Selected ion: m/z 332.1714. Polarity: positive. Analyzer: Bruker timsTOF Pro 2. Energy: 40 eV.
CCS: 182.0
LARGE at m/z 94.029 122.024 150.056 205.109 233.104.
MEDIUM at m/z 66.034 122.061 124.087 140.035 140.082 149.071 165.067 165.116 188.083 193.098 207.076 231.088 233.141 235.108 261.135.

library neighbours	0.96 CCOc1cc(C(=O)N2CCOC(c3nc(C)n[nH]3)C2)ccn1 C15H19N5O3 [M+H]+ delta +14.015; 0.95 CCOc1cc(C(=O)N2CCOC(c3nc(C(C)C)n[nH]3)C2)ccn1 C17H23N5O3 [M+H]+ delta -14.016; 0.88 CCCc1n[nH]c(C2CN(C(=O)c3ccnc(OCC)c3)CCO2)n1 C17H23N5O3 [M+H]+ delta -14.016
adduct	[M+H]+
candidate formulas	C16H21N5O3 (-1.0 ppm), C16H24ClF2N3 (+4.4 ppm), C10H23F2N5O5 (-7.9 ppm); 36 CHNOPSFCl formulas within 10 ppm
formula	C16H21N5O3
fragments	235.108 C12H15N2O3+, 193.098 C10H13N2O2+, 165.067 C8H9N2O2+, 150.056 C8H8NO2+, 122.061 C7H8NO+, 122.024 C6H4NO2+, 94.029 C5H4NO+, 66.034 C4H4N+
smiles	C(=O)(c1ccnc(OCC)c1)N1CCOC(c2nc(CC)n[nH]2)C1
